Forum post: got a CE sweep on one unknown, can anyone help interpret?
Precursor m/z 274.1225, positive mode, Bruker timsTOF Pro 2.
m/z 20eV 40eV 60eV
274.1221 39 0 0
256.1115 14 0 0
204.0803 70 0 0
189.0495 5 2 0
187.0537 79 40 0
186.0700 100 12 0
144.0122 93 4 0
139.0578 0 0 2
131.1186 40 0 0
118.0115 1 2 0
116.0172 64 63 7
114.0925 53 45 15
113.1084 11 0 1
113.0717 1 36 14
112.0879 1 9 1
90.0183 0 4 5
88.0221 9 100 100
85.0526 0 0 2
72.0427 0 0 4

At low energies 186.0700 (C7H12N3OS+) dominates the spectrum; 88.0221 (C3H6NS+) does so at high energies.
Which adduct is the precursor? [M+H]+
Which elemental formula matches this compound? C11H19N3O3S
Resolved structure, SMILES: CC(C)C(=O)NCCNC(=O)CN1CSCC1=O
